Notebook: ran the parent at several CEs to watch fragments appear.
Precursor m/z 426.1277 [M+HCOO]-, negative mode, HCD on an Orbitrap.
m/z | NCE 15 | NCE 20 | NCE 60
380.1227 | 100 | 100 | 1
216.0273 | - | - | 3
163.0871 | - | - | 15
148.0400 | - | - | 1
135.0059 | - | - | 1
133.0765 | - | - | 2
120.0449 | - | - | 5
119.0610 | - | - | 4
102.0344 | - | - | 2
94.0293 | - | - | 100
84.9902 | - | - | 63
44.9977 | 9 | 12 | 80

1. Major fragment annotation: 380.1227 C18H17F3N3O3-, 163.0871 C9H11N2O-, 84.9902 CF3O-
2. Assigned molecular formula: C18H18F3N3O3
3. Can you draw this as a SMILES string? O=C(NCc1ccc(OC(F)(F)F)cc1)c1cncc(N2CCOCC2)c1
